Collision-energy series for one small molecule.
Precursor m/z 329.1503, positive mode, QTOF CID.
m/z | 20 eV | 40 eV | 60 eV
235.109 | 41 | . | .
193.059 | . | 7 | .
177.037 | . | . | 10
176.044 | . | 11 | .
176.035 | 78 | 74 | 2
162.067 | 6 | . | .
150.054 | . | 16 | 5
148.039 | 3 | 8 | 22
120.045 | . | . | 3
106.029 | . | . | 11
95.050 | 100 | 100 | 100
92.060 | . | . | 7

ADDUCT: [M+H]+
FRAGMENTS: 235.109 C12H15N2O3+; 176.035 C9H6NO3+; 150.054 C8H8NO2+; 148.039 C8H6NO2+; 106.029 C6H4NO+; 95.050 C6H7O+
FORMULA: C18H20N2O4
SMILES: Cc1ccc(CN(C(=O)c2ccc3c(c2)NC(=O)CO3)C(C)C)o1
